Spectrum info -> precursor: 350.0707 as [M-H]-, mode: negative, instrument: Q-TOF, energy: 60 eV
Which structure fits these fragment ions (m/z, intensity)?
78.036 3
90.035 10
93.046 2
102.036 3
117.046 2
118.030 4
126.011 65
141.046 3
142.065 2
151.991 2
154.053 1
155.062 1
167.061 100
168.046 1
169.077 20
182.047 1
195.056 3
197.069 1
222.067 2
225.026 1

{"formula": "C19H14ClN3O2", "smiles": "N(C(=O)c1ccccc1NC(=O)c1ccccn1)c1cccc(Cl)c1"}
